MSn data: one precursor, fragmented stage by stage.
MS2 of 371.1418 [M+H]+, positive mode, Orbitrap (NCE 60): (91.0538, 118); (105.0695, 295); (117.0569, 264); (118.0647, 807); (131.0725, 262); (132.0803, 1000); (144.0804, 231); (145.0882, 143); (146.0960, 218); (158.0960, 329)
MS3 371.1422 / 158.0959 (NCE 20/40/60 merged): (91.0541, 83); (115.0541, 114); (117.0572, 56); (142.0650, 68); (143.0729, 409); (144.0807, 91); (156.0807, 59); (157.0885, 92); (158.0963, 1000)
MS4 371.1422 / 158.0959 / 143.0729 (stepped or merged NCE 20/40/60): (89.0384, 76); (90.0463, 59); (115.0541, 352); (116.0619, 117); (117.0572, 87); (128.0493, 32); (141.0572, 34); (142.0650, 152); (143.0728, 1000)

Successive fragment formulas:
C20H23N2O3S+, minus C9H11NO3S gives C11H12N+, minus CH3 gives C10H9N+
1. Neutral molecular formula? C20H22N2O3S
2. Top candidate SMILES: Cc1ccc(N2C(=O)N(c3cccc(C)c3C)C3CS(=O)(=O)CC32)cc1
